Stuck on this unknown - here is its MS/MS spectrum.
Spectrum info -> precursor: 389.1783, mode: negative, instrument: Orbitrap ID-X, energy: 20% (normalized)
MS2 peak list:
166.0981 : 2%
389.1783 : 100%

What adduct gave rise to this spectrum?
[M-H]-
Assigned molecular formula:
C23H23FN4O
Any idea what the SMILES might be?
Cn1cc(CCNC(=O)CCc2c(-c3ccccc3)[nH]c3ccc(F)cc23)cn1
